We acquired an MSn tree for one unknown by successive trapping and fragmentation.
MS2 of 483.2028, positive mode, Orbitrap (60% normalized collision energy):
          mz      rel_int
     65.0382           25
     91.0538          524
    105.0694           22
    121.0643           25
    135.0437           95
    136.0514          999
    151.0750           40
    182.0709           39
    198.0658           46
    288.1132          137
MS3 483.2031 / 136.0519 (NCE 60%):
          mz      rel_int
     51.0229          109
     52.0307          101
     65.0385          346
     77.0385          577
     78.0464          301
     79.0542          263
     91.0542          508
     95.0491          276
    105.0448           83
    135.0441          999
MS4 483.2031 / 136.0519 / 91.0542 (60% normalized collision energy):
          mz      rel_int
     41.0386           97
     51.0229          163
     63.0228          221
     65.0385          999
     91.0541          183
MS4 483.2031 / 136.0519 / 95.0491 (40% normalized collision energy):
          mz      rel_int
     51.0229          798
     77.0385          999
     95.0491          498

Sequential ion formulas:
C28H27N4O4+, minus C20H19N4O2 gives C8H8O2+, minus CHO2 gives C7H7+
C28H27N4O4+, minus C20H19N4O2 gives C8H8O2+, minus C2HO gives C6H7O+
Adduct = [M+H]+
Formula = C28H26N4O4
Smiles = COc1cccc(CNC(=O)Cn2c3ccccc3c3ncn(Cc4ccccc4)c(=O)c32)c1OC
